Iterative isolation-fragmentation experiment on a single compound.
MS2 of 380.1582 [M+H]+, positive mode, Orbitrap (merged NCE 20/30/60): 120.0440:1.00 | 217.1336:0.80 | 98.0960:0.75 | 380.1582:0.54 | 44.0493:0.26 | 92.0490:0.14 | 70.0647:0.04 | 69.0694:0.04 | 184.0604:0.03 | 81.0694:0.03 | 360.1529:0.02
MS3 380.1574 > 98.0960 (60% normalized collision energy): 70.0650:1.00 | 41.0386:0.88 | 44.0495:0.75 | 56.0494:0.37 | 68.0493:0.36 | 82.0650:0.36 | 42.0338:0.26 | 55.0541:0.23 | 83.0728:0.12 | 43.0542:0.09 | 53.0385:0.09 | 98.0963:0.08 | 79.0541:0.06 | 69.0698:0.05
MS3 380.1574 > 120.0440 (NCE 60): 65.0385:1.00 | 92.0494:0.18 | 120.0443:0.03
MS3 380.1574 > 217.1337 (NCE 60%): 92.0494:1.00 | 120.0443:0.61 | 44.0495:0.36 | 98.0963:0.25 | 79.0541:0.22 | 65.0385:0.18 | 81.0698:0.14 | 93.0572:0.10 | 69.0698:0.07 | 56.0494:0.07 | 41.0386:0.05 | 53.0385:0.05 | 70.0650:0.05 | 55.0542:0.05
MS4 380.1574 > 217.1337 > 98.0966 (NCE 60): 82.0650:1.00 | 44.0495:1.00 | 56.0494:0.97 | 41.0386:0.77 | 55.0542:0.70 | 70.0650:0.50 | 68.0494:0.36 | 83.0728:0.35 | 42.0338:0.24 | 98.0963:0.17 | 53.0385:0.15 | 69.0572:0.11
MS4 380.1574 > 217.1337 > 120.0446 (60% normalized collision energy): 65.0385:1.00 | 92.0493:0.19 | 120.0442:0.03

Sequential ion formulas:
C19H21F3N3O2+ -(C13H9F3N2O2)-> C6H12N+
C19H21F3N3O2+ -(C12H15F3N2O)-> C7H6NO+
C19H21F3N3O2+ -(C6H4F3NO)-> C13H17N2O+ -(C7H5NO)-> C6H12N+
C19H21F3N3O2+ -(C6H4F3NO)-> C13H17N2O+ -(C6H11N)-> C7H6NO+
Q: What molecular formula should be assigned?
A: C19H20F3N3O2
Q: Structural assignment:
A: O=C(Cc1cccnc1)N1CCCC(COc2ncccc2C(F)(F)F)C1
